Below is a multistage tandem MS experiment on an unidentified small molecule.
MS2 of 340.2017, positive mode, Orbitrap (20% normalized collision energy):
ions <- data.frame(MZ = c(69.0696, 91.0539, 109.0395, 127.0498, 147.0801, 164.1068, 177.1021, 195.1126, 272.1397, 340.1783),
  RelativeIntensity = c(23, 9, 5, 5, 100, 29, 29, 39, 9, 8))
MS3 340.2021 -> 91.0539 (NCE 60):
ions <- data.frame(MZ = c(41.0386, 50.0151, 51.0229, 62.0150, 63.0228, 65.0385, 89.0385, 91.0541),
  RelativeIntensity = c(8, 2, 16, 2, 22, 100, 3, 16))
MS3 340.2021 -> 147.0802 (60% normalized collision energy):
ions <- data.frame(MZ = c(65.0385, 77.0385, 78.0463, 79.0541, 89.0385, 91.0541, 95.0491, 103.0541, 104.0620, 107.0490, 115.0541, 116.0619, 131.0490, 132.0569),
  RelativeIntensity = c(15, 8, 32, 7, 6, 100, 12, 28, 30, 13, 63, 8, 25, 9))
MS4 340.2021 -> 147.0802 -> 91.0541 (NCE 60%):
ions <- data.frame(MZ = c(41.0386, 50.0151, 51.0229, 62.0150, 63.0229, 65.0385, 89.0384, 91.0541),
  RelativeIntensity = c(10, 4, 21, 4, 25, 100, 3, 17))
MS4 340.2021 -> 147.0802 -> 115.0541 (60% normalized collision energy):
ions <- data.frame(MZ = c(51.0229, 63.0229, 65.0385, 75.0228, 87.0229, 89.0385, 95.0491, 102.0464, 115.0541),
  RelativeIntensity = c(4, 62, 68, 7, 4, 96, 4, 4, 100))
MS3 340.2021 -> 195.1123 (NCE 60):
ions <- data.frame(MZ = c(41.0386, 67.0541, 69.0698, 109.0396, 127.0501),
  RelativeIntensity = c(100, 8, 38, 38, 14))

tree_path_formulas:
C20H26N3O2+ -(C13H19N3O2)-> C7H7+
C20H26N3O2+ -(C10H15N3O)-> C10H11O+ -(C3H4O)-> C7H7+
C20H26N3O2+ -(C10H15N3O)-> C10H11O+ -(CH4O)-> C9H7+
1. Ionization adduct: [M+H]+
2. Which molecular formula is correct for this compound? C20H25N3O2
3. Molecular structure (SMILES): c1cc(OC)ccc1C1(NC(=O)c2cc(C)n(C(C)C3CC3)n2)CC1
